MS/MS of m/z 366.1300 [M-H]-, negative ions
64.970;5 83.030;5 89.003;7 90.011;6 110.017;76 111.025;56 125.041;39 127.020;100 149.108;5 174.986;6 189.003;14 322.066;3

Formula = C17H22FN3O3S
Fragments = 189.003 C7H6FO3S-; 125.041 C7H6FO-; 111.025 C6H4FO-; 89.003 C6HO-; 64.970 HO2S-
Rdbe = 8
Groups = methoxy, sulfonamide, benzene ring, pyridine, aryl fluoride
Smiles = CCN(CC)c1ccc(CNS(=O)(=O)c2ccc(F)c(OC)c2)cn1
Instrument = Bruker timsTOF Pro 2
Collision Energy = 60 eV
Ccs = 189.4
